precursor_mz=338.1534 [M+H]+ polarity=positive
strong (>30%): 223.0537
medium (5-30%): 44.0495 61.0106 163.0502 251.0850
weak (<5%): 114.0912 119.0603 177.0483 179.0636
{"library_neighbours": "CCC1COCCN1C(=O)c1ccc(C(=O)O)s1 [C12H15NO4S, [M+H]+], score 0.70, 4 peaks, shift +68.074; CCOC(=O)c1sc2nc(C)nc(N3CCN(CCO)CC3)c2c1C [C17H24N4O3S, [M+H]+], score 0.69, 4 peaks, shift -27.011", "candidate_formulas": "C16H23N3O3S (+0.3 ppm), C14H25F2N3S2 (+1.0 ppm), C10H24N7O2PS (+3.4 ppm); 24 CHNOPSFCl formulas within 5 ppm", "formula": "C16H23N3O3S", "groups": "ester; tertiary amine; aniline nitrogen; benzene ring; morpholine", "name": "ethyl 4-({[2-(morpholin-4-yl)ethyl]carbamothioyl}amino)benzoate", "smiles": "CCOC(=O)c1ccc(NC(=S)NCCN2CCOCC2)cc1", "instrument": "Orbitrap ID-X", "collision_energy": "NCE 60"}
